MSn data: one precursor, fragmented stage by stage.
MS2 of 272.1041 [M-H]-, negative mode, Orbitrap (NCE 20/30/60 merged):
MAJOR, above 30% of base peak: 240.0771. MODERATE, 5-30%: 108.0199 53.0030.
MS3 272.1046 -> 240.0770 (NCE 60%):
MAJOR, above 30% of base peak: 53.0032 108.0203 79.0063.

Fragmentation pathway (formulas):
C14H14N3O3- -(CH4O)-> C13H10N3O2-
formula: C14H15N3O3
smiles: COC(=O)c1[nH]ncc1NC(=O)C(C)c1ccccc1
